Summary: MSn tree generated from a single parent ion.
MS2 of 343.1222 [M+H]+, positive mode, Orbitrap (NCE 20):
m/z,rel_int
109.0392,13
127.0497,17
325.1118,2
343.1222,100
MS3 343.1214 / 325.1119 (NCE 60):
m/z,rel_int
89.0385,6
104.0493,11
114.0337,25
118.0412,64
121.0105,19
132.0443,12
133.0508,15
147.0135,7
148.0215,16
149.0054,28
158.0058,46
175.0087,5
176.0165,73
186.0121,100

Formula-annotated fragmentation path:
C17H19N4O2S+, minus H2O gives C17H17N4OS+
Formula	C17H18N4O2S
Smiles	c1cc(OCCC)ccc1-c1csc(NC(=O)c2ccn(C)n2)n1
